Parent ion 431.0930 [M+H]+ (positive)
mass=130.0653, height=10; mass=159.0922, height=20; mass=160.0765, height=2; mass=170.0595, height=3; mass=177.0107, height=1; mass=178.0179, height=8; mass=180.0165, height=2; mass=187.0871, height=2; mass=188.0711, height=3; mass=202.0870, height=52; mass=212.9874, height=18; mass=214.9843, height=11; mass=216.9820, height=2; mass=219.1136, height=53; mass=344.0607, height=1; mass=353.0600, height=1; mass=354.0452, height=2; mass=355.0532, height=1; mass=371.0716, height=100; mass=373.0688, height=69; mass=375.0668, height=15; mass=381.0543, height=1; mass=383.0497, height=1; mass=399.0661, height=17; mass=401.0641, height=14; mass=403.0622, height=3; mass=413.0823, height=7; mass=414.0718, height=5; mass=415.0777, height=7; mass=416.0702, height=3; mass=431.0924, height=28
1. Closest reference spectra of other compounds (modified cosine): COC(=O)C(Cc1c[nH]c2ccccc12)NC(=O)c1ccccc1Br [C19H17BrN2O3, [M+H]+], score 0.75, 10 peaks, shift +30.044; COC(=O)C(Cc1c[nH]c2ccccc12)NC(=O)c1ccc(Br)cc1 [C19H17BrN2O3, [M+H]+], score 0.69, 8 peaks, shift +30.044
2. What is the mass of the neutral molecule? 430.0851
3. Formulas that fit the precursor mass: C22H20Cl2N2O3 (+1.5 ppm), C14H21Cl2F5N2O3 (+1.8 ppm), C11H24ClN8O2PS2 (-7.6 ppm), C14H19N6O6PS (+7.6 ppm), C18H15ClF4N4O2 (+8.7 ppm); 314 CHNOPSFCl formulas within 10 ppm
4. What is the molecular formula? C22H20Cl2N2O3
5. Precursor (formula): C22H21Cl2N2O3+
6. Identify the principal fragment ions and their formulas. 371.0716 C20H17Cl2N2O+; 219.1136 C12H15N2O2+; 212.9874 C10H7Cl2O+; 202.0870 C12H12NO2+; 159.0922 C10H11N2+
7. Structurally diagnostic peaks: 159.0922 = tryptophan immonium, 130.0653 = indolylmethyl (quinolinium)
8. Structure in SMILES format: COC(=O)C(Cc1c[nH]c2ccccc12)NC(=O)C1CC1c1ccc(Cl)cc1Cl
9. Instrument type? Bruker timsTOF Pro 2
10. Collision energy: 20 eV
11. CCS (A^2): 195.8
